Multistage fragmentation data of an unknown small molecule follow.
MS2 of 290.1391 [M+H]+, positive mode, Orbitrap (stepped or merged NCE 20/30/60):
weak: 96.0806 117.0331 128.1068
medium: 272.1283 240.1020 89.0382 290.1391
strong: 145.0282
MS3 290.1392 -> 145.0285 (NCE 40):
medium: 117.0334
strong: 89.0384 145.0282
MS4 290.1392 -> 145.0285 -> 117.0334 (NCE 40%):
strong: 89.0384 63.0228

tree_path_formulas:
C16H20NO4+ -(C7H15NO2)-> C9H5O2+ -(CO)-> C8H5O+
Which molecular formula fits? C16H19NO4. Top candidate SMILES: COCC1(O)CCN(C(=O)c2coc3ccccc23)CC1.
